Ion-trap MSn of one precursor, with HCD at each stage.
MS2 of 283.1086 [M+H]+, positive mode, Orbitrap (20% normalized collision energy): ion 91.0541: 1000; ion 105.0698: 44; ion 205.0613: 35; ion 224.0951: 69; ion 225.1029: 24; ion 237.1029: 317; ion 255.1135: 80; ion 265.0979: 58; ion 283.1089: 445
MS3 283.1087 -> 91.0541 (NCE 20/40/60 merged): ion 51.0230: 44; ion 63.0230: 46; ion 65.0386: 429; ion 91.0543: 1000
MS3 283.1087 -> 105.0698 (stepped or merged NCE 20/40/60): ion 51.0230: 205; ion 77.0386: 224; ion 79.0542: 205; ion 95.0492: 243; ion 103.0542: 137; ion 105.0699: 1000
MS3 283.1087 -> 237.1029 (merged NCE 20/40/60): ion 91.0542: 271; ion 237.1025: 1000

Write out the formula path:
C16H15N2O3+ -(C9H8N2O3)-> C7H7+
C16H15N2O3+ -(CH2O2)-> C15H13N2O+
formula	C16H14N2O3
name	bendazac
smiles	O=C(O)COc1nn(Cc2ccccc2)c2ccccc12
